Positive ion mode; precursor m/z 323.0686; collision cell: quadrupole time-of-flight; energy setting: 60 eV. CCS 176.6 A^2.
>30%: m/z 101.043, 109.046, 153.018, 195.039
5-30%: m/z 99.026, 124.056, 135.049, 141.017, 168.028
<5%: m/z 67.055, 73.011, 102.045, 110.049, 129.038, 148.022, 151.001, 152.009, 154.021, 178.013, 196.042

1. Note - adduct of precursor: [M+H]+
2. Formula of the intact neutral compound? C15H15FN2OS2
3. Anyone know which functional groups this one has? amide; thioether; benzene ring; thiazole; aryl fluoride
4. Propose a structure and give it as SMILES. O=C(Nc1nc(-c2ccc(F)cc2)cs1)C1CCSCC1
5. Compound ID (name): N-[4-(4-fluorophenyl)-1,3-thiazol-2-yl]thiane-4-carboxamide
